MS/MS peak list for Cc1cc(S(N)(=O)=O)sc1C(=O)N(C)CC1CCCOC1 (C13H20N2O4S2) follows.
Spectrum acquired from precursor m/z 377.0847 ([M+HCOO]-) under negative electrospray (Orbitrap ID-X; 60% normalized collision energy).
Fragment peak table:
77.9649:999 NO2S-
331.0794:247 C13H19N2O4S2-
138.0013:247
79.9806:198 H2NO2S-
175.9839:156 C5H6NO2S2-
112.0221:138
111.0143:109
110.0065:94
61.9700:76 NOS-
168.0356:70
82.9956:62
153.0124:50
56.9799:46
252.1046:45 C13H18NO2S-
122.9906:42 C6H3OS-
110.9906:39
57.9752:31
63.9619:27 O2S-
188.9916:27 C6H7NO2S2-
